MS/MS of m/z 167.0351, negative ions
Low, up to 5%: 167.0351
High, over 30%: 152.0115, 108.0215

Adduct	[M-H]-
Neutral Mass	168.0423
Formula	C8H8O4
Class	Benzene and substituted derivatives / Benzoic acids and derivatives
Np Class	Shikimates and Phenylpropanoids / Phenolic acids (C6-C1) / Simple phenolic acids
Groups	carboxylic acid, phenol, methoxy, benzene ring
Name	5-Methoxysalicylic acid
Smiles	COc1ccc(O)c(C(=O)O)c1
Reported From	Thalictrum fargesii, Conyza bonariensis
Instrument	Orbitrap ID-X
Collision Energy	NCE 30
